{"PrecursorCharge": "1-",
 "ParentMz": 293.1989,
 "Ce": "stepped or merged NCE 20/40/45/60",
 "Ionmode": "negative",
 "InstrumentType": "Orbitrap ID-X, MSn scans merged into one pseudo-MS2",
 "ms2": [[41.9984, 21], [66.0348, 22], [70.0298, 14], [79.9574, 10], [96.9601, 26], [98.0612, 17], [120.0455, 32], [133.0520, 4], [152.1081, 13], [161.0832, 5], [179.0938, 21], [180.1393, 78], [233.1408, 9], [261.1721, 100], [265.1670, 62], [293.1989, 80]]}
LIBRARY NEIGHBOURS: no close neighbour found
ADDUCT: [M-H]-
NEUTRAL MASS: 294.2056
FORMULA: C15H26N4O2
FRAGMENTS: 265.1670 C13H21N4O2-; 261.1721 C14H21N4O-; 180.1393 C11H18NO-; 179.0938 C8H11N4O-; 152.1081 C9H14NO-; 98.0612 C5H8NO-; 66.0348 C4H4N-; 41.9984 CNO-
DIAGNOSTIC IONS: 41.9984 = cyanate
SMILES: CCC(CC)(CNC(=O)C1(Cc2cn[nH]n2)CCC1)OC
